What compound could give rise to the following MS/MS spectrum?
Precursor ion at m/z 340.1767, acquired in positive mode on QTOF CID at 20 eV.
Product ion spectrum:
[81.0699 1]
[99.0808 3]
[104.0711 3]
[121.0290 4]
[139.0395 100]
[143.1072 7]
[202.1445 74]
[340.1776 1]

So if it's [M+H]+, the molecule itself is 340.1767 - 1.0073 = 339.1694 Da.
Got 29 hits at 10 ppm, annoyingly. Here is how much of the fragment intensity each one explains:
C13H24F3N5S -3.0 ppm, 52%
C17H25NO6 +3.6 ppm, 100%
C15H22FN5O3 -3.7 ppm, 100%
C15H27F2NO3S +4.3 ppm, 98%
C16H26N3O3P -5.2 ppm, 100%
Coverage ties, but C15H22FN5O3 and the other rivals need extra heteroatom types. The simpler C17H25NO6 is right (+3.6 ppm; RDBE 6).
Key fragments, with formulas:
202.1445 C10H20NO3+, loss of C7H6O3
143.1072 C8H15O2+, loss of C9H11NO4
139.0395 C7H7O3+, loss of C10H19NO3
121.0290 C7H5O2+, loss of C10H21NO4
99.0808 C6H11O+, loss of C11H15NO5
Fragment-to-structure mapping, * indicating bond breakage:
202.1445 *N(C)C(=O)C(C)OCC1CCCCO1
143.1072 *C(C)OCC1CCCCO1
139.0395 *Cc1cc(C(=O)O)c(C)o1
121.0290 *Cc1cc(C(*)=O)c(C)o1
Our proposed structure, Cc1oc(CN(C)C(=O)C(C)OCC2CCCCO2)cc1C(=O)O, matches the formula C17H25NO6.
